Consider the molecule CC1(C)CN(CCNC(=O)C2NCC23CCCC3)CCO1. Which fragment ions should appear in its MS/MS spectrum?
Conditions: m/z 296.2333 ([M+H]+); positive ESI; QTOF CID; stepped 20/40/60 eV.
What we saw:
296.2338:999 (C16H30N3O2+)
110.0968:557 (C7H12N+)
181.1339:219 (C10H17N2O+)
79.0542:125 (C6H7+)
152.1076:113 (C9H14NO+)
142.1230:85 (C8H16NO+)
72.0445:71 (C3H6NO+)
99.0556:65 (C4H7N2O+)
77.0385:63 (C6H5+)
109.0654:46 (C7H9O+)
81.0699:43 (C6H9+)
166.1229:28 (C10H16NO+)
136.0759:23 (C8H10NO+)
